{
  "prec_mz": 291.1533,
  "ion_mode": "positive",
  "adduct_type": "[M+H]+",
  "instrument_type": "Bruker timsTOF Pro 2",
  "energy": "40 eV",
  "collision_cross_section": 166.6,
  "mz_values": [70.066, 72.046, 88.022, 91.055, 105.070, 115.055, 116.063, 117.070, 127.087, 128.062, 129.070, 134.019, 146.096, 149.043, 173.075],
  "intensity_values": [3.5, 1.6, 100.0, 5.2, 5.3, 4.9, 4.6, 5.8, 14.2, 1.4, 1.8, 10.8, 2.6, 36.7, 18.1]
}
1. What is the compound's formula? C16H22N2OS
2. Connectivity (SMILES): c1(C2C(C)SCCN2CC(=O)NC2CC2)ccccc1
